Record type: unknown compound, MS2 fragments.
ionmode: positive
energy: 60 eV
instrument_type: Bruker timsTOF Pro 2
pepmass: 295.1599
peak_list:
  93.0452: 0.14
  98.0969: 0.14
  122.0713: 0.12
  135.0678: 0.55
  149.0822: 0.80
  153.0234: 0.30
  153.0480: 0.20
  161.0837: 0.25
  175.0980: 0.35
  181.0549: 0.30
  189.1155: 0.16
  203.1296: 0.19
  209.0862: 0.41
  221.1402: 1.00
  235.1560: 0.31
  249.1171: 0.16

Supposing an [M+H]+ ion, M works out to 295.1599 - 1.0073 = 294.1526 Da.
22 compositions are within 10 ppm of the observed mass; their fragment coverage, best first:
C14H22N4OS +4.0 ppm, 100%
C13H24ClFN2O2 +5.4 ppm, 74%
C12H24FN2O3P +6.0 ppm, 74%
C11H18N8O2 -9.0 ppm, 74%
C16H23ClN2O +9.3 ppm, 72%
Anyone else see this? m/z 209.0862 fits C9H13N4S+ from C14H22N4OS but nothing from C11H18N8O2.
Result: C14H22N4OS explains the most MS/MS signal at +4.0 ppm, RDBE 6.
Key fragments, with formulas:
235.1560 C12H19N4O+, loss of C2H4S
221.1402 C11H17N4O+, loss of C3H6S
209.0862 C9H13N4S+, loss of C5H10O
181.0549 C7H9N4S+, loss of C7H14O
175.0980 C9H11N4+, loss of C5H12OS
149.0822 C7H9N4+, loss of C7H14OS
135.0678 C6H7N4+, loss of C8H16OS
This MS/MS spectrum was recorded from CC1CN(c2cc(N3CCSCC3)ncn2)CCC1O, which has the formula C14H22N4OS.
